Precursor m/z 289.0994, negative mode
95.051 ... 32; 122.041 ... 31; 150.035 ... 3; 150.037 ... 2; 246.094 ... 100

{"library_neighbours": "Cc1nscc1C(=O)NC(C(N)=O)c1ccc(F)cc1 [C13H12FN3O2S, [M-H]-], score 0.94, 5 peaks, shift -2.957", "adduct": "[M-H]-", "formula": "C15H15FN2O3", "smiles": "Cc1cc(C)c(C(=O)NC(C(N)=O)c2ccc(F)cc2)o1", "name": "2-[(3,5-dimethylfuran-2-yl)formamido]-2-(4-fluorophenyl)acetamide", "instrument": "Bruker timsTOF Pro 2", "collision_energy": "20/40 eV combined", "ccs": "170.2"}
